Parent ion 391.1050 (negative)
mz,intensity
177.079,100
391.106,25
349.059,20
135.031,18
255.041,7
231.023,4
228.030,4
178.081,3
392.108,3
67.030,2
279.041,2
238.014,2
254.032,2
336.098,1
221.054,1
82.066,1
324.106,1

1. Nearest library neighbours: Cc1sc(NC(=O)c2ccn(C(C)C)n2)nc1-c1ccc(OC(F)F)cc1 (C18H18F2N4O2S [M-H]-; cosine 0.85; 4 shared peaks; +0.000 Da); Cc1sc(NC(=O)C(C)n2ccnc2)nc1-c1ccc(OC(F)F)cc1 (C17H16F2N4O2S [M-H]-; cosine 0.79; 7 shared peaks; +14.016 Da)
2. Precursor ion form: [M-H]-
3. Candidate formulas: C18H18F2N4O2S (+1.1 ppm), C17H25FO5S2 (-1.2 ppm), C11H25ClN4O7S (-2.5 ppm), C14H27Cl2FN2O3S (+4.9 ppm), C11H15F3N10OS (+5.0 ppm); 165 CHNOPSFCl formulas within 10 ppm
4. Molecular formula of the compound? C18H18F2N4O2S
5. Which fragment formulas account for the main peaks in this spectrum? 349.059 C15H11F2N4O2S-, 255.041 C11H9F2N2OS-, 231.023 C11H7N2O2S-, 228.030 C10H8F2NOS-
6. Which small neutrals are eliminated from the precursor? C3H6 (propene) to 349.059
7. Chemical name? N-{4-[4-(difluoromethoxy)phenyl]-5-methyl-1,3-thiazol-2-yl}-1-(propan-2-yl)-1H-pyrazole-5-carboxamide
8. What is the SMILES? Cc1sc(NC(=O)c2ccnn2C(C)C)nc1-c1ccc(OC(F)F)cc1
9. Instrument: Bruker timsTOF Pro 2
10. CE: 40 eV
11. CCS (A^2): 198.9
